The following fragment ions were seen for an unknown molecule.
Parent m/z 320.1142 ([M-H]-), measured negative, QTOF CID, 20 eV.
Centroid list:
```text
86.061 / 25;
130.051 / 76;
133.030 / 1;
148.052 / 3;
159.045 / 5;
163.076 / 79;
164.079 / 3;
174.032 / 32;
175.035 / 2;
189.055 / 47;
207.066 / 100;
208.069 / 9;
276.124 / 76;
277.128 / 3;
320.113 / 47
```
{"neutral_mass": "321.1212", "precursor_ion": "C16H18NO6-", "fragments": "276.124 C15H18NO4-, 189.055 C11H9O3-, 174.032 C10H6O3-, 163.076 C10H11O2-, 159.045 C10H7O2-, 148.052 C9H8O2-, 130.051 C5H8NO3-, 86.061 C4H8NO-", "neutral_losses": "CO2 (carbon dioxide) to 276.124", "formula": "C16H19NO6", "rdbe": "8", "groups": "carboxylic acid, amide, methoxy, benzene ring, morpholine", "smiles": "COc1ccc2c(c1)OCC(C(=O)N1CCOCC1C(=O)O)C2"}
